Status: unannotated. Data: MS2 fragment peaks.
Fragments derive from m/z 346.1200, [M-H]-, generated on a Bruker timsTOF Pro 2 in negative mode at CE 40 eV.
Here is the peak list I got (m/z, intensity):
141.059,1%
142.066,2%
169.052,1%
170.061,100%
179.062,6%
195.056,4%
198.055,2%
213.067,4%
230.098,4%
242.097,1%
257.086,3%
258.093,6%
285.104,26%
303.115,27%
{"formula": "C20H17N3O3", "smiles": "NC(=O)C(NC(=O)c1ccc(-c2ccccc2)[nH]c1=O)c1ccccc1"}
